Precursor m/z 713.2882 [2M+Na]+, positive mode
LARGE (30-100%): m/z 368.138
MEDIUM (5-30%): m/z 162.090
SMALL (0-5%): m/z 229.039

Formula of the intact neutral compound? C18H20FN3O3
Present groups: carboxylic acid; amide; benzene ring; piperidine; pyrazole; aryl fluoride
Putative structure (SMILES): O=C(O)CCC1CCCCN1C(=O)c1ccn(-c2cccc(F)c2)n1
Molecule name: 3-{1-[1-(3-fluorophenyl)-1H-pyrazole-3-carbonyl]piperidin-2-yl}propanoic acid
Instrument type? Bruker timsTOF Pro 2
CE: 60 eV
CCS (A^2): 249.8
